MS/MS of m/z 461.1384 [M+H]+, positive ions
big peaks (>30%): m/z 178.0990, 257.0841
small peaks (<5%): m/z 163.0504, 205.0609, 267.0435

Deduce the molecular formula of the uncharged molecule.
C22H24N2O7S
State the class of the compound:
Isoindoles and derivatives / Isoindolines
Groups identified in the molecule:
amide; imide; sulfone; methoxy; benzene ring
What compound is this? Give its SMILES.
CCOc1cc(C(CS(C)(=O)=O)N2C(=O)c3cccc(NC(C)=O)c3C2=O)ccc1OC
Compound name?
Apremilast
Instrument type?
Orbitrap ID-X
Collision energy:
NCE 20%
